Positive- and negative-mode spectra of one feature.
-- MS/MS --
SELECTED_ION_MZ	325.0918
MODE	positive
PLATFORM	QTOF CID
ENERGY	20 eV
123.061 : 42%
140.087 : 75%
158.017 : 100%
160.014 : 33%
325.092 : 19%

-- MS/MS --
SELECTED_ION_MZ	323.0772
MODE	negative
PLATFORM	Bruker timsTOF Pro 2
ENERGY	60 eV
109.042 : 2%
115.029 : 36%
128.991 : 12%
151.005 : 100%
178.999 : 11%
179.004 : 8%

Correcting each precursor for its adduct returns 324.0845 from 325.0918 as [M+H]+, 324.0845 from 323.0772 as [M-H]-.
What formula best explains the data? C16H15ClF2N2O
Can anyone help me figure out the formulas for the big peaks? from the [M-H]- precursor, 128.991 C6H3ClF-
Structure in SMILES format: O=C(CNc1ccc(Cl)cc1F)NCCc1ccc(F)cc1
